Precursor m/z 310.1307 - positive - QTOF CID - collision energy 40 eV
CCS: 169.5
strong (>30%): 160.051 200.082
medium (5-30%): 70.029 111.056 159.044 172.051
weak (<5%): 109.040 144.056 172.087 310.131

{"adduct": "[M+H]+", "neutral_mass": "309.1226", "formula": "C16H15N5O2", "fragments": "200.082 C11H10N3O+, 172.087 C10H10N3+, 172.051 C9H6N3O+, 160.051 C8H6N3O+, 111.056 C5H7N2O+", "smiles": "COc1cc(C(=O)Nc2nc3ccccc3n2C2CC2)ncn1", "name": "N-(1-cyclopropyl-1H-1,3-benzodiazol-2-yl)-6-methoxypyrimidine-4-carboxamide"}
